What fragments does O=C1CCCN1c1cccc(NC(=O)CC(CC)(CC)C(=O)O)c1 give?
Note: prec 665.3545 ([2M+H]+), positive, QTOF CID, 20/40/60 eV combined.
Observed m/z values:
Mz = [177.102, 203.082, 245.165, 287.176, 315.171, 333.182]
RelativeIntensity = [1000, 225, 23, 377, 207, 473]
Collision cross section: 248.7
